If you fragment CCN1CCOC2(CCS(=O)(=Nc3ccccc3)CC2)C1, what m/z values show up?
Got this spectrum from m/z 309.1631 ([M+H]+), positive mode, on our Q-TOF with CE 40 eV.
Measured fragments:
<pre>
92.050 <64>
102.092 <22>
113.042 <9>
124.113 <14>
140.107 <13>
154.123 <20>
171.072 <9>
200.111 <100>
</pre>
